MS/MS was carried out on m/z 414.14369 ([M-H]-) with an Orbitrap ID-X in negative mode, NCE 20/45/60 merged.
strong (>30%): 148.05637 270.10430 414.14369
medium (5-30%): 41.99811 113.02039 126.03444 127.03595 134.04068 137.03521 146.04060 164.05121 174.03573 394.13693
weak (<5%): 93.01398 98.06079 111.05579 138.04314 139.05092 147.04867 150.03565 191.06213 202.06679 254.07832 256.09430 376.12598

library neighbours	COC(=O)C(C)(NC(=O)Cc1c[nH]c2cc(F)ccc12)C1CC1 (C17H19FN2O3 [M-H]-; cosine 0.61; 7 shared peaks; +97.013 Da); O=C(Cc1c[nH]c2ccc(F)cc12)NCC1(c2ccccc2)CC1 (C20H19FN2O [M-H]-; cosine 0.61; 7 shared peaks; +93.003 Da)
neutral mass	415.1508
candidate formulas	C22H20F3N3O2 (+0.5 ppm), C17H18FN9O3 (-1.7 ppm), C19H21N5O6 (+4.3 ppm); 74 CHNOPSFCl formulas within 5 ppm
formula	C22H20F3N3O2
smiles	O=C(Cc1c[nH]c2ccc(F)cc12)NC1CCCN(Cc2ccc(F)cc2F)C1=O
